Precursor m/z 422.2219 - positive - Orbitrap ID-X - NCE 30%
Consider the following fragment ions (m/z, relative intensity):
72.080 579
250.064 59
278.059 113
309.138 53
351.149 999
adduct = [M+H]+
candidate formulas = C20H31N5O3S (-0.3 ppm), C18H33FN3O5P (+1.0 ppm), C13H34ClFN7O3P (+3.1 ppm), C19H36Cl2F3NO (+4.8 ppm); 44 CHNOPSFCl formulas within 5 ppm
formula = C20H31N5O3S
fragments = 351.149 C16H23N4O3S+, 309.138 C14H21N4O2S+, 278.059 C12H12N3O3S+, 250.064 C11H12N3O2S+, 72.080 C4H10N+
rdbe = 8
class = N-arylamides
smiles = CCCCNC(=O)C1CCN(c2nc(NC(C)=O)c(C(=O)N3CCCC3)s2)CC1
name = N-BUTYL-1-[4-ACETAMIDO-5-(PYRROLIDINE-1-CARBONYL)-1,3-THIAZOL-2-YL]PIPERIDINE-4-CARBOXAMIDE
